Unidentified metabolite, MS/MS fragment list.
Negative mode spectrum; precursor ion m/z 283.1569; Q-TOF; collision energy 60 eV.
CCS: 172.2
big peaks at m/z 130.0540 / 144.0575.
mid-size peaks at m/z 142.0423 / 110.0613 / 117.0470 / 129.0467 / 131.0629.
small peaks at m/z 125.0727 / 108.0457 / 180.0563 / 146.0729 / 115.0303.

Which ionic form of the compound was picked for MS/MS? [M-H]-. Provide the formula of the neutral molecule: C16H20N4O. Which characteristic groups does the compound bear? lactam, secondary amine, benzene ring, pyrazole. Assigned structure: O=C1CCC(NCc2ccc3cn[nH]c3c2)C2(CCC2)N1.
